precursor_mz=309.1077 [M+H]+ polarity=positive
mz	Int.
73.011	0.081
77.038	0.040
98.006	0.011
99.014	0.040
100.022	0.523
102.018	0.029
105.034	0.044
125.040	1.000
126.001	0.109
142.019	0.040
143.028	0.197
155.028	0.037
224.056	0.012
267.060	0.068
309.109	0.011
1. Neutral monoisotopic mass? 308.0995
2. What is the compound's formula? C15H17FN2O2S
3. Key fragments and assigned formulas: 267.060 C12H12FN2O2S+; 143.028 C5H7N2OS+; 126.001 C5H4NOS+; 125.040 C7H6FO+; 100.022 C4H6NS+
4. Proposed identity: N-{[3-fluoro-4-(propan-2-yloxy)phenyl]methyl}-4-methyl-1,3-thiazole-5-carboxamide
5. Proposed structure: s1cnc(C)c1C(=O)NCc1ccc(OC(C)C)c(F)c1
6. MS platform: Bruker timsTOF Pro 2
7. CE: 40 eV
8. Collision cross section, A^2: 183.7
